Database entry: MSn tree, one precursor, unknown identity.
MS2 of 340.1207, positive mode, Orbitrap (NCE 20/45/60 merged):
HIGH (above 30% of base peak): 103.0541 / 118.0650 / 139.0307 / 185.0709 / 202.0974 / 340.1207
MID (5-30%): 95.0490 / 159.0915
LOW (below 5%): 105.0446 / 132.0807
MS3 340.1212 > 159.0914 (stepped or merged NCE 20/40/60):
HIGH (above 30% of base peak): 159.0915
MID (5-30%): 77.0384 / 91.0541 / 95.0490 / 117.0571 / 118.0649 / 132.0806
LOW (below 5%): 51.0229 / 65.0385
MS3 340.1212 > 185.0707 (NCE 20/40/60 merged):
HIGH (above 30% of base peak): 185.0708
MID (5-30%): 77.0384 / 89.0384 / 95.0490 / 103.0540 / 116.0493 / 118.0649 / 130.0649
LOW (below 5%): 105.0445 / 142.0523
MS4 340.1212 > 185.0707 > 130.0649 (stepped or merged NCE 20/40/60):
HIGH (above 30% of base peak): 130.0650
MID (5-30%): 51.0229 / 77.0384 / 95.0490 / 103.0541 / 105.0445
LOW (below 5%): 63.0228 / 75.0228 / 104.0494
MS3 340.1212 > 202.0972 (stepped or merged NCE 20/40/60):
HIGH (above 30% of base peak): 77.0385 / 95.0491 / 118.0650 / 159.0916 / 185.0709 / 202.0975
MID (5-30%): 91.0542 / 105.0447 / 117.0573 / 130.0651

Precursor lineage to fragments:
C19H19ClN3O+ -(C9H8ClNO)-> C10H11N2+
C19H19ClN3O+ -(C8H10ClN)-> C11H9N2O+ -(C2HNO)-> C9H8N+
C19H19ClN3O+ -(C8H7Cl)-> C11H12N3O+
{"adduct": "[M+H]+", "formula": "C19H18ClN3O", "smiles": "Cc1c(C(=O)NC(C)c2ccc(Cl)cc2)cnn1-c1ccccc1"}
